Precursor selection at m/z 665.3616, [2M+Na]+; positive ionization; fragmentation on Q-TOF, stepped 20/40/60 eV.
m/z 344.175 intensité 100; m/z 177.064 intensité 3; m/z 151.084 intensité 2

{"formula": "C17H24FN3O2", "smiles": "CC(C)(CNC(=O)NCC(=O)N1CCCC1)c1cccc(F)c1"}
